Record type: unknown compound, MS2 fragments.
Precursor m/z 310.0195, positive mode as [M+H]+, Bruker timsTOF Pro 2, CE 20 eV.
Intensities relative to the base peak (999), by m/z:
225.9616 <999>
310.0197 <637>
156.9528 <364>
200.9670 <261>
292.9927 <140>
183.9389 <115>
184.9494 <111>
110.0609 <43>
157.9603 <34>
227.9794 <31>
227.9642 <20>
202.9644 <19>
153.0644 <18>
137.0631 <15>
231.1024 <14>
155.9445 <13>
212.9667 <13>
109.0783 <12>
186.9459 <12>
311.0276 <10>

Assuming [M+H]+, what neutral mass results? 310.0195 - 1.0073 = 309.0122 Da.
The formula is C12H12BrN3O2 (+3.0 ppm, RDBE 8).
My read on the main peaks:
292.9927 C12H10BrN2O2+, loss of ammonia (H3N)
225.9616 C7H5BrN3O+, loss of C5H8O
157.9603 C5H5BrN+, loss of C7H8N2O2
156.9528 C5H4BrN+, loss of C7H9N2O2
Which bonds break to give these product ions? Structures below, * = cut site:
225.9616 *c1noc(-c2cncc(Br)c2)n1
157.9603 *c1cncc(Br)c1
156.9528 *c1cncc(Br)c1
These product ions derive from Brc1cncc(-c2nc(C3CCOCC3)no2)c1, molecular formula C12H12BrN3O2.
